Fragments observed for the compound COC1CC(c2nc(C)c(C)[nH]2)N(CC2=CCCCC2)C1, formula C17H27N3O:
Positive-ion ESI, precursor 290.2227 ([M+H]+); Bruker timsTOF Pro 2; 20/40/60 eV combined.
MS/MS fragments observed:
Mz = [290.2231, 194.1546, 162.1281, 147.0922, 135.0920, 109.0762, 100.0762, 97.0765, 95.0860, 93.0704, 68.0501, 67.0549];
h = [24, 100, 7, 3, 3, 3, 18, 31, 34, 4, 14, 5];
annotation = ["C17H28N3O+", "C12H20NO+", "C11H16N+", "C9H11N2+", "C8H11N2+", "C6H9N2+", "C5H10NO+", "C5H9N2+", "C7H11+", "C7H9+", "C4H6N+", "C5H7+"]
CCS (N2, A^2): 168.4
